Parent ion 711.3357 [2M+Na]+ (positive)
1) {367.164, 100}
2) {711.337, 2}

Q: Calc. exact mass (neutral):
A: 344.1736
Q: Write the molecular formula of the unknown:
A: C19H24N2O4
Q: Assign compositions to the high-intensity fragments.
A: 367.164 C19H24N2NaO4+
Q: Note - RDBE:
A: 9
Q: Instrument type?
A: Bruker timsTOF Pro 2
Q: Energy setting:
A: 20 eV
Q: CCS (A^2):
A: 257.2
